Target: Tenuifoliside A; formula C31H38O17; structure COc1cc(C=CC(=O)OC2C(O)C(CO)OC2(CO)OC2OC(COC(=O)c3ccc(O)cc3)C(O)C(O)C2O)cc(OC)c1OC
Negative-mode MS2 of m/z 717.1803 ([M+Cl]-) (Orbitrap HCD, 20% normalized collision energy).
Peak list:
681.2020 68 C31H37O17-
443.1179 32
195.0288 100 C9H7O5-
137.0234 45 C7H5O3-
